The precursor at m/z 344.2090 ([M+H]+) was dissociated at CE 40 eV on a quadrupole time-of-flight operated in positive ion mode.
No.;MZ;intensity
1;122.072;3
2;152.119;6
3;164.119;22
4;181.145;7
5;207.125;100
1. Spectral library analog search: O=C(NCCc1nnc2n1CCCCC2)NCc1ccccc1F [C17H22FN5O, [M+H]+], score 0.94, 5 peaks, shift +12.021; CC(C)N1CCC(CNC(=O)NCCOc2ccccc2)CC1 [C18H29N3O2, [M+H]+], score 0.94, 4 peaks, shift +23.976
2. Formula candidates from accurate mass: C10H27ClFN9O (+1.8 ppm), C9H27FN9O2P (+2.3 ppm), C18H25N5O2 (+2.6 ppm), C12H27F2N5O4 (-4.0 ppm), C13H25F4N5O (+6.4 ppm); 28 CHNOPSFCl formulas within 10 ppm
3. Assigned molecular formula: C18H25N5O2
4. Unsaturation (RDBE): 9
5. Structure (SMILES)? c12nnc(CCNC(=O)NCc3ccccc3OC)n1CCCCC2
